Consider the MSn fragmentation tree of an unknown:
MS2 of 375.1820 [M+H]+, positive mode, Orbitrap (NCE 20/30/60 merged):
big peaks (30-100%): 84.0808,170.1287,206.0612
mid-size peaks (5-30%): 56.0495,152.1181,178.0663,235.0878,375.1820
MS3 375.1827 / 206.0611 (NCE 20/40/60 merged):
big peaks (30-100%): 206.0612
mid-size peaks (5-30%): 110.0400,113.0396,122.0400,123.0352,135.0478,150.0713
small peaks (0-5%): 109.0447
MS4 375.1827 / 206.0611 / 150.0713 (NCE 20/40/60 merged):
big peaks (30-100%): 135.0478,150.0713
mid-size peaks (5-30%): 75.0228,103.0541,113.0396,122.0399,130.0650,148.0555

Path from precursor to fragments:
C19H24FN4O3+, minus C8H15N3O gives C11H9FNO2+, minus C2O2 gives C9H9FN+
Give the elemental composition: C19H23FN4O3. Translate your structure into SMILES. O=C(C1CCN(c2ccc(F)cc2)C1=O)N1CCC(N2CCNC2=O)CC1.
